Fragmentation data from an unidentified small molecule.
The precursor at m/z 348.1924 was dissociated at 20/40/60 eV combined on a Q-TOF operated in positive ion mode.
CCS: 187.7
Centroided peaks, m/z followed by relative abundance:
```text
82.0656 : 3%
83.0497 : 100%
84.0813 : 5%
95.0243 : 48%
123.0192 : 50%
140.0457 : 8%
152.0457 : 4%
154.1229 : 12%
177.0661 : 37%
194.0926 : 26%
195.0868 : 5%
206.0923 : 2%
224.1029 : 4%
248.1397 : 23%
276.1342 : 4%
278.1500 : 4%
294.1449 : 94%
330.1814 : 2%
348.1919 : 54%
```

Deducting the [M+H]+ adduct from the precursor gives 348.1924 - 1.0073 = 347.1851 Da.
With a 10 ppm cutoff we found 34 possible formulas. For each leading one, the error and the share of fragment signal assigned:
C11H25N9O2S -0.2 ppm, 64%
C9H27FN7O4P +1.5 ppm, 51%
C18H25N3O4 +1.8 ppm, 74%
C12H26N7O3P +4.8 ppm, 65%
C14H21N9O2 +9.5 ppm, 50%
C18H25N3O4 was retained as the molecular formula: +1.8 ppm, RDBE 8, best fragment agreement.
Fragment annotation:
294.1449 C14H20N3O4+, loss of C4H6
248.1397 C13H18N3O2+, loss of C5H8O2
194.0926 C9H12N3O2+, loss of C9H14O2
177.0661 C9H9N2O2+, loss of C9H17NO2
123.0192 C5H3N2O2+, loss of C13H23NO2
95.0243 C4H3N2O+, loss of C14H23NO3
83.0497 C5H7O+, loss of C13H19N3O3
Verdict: CCC1CN(C(=O)c2cnc(OCC3CC3)cn2)CC2(CCOC2)O1 (formula C18H25N3O4).
